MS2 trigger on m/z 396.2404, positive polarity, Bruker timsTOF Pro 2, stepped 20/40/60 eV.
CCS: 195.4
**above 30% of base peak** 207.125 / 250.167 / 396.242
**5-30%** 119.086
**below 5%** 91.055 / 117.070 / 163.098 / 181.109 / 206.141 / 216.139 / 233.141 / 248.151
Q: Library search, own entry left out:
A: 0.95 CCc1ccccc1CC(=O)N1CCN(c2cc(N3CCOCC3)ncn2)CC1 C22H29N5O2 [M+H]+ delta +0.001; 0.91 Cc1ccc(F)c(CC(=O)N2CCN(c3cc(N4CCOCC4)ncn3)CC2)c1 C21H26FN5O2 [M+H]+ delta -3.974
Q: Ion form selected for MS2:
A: [M+H]+
Q: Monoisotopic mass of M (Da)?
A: 395.2321
Q: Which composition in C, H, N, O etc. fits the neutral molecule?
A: C22H29N5O2
Q: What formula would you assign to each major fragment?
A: 250.167 C12H20N5O+; 207.125 C10H15N4O+; 181.109 C8H13N4O+; 163.098 C8H11N4+; 119.086 C9H11+
Q: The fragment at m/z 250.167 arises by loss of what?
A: C10H10O
Q: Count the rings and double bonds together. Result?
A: 11
Q: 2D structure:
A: N1(c2cc(N3CCOCC3)ncn2)CCN(C(=O)Cc2cccc(CC)c2)CC1
